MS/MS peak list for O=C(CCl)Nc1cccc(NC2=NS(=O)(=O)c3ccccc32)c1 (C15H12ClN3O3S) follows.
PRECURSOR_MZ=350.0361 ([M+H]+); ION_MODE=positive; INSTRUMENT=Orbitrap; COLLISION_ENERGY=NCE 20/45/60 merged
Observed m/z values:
strong (>30%): 193.0760 [C13H9N2+] 332.0253 [C15H11ClN3O2S+] 350.0359 [C15H13ClN3O3S+]
medium (5-30%): 80.0493 107.0603 [C6H7N2+] 166.0652 182.0840 192.0682 [C13H8N2+] 209.0949 210.1027 [C13H12N3+] 257.0381 [C13H9N2O2S+] 274.0646 [C13H12N3O2S+]
